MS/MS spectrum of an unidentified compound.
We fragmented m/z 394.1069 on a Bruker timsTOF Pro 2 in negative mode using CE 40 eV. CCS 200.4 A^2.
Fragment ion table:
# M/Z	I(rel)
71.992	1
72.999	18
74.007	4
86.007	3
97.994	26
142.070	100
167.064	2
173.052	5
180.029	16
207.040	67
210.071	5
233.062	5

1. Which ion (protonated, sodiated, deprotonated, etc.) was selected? [M-H]-
2. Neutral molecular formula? C18H22FN3O2S2
3. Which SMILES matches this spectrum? O=C(Nc1ncc(Cc2ccc(F)cc2)s1)N1CCS(=O)C(C)(C)CC1
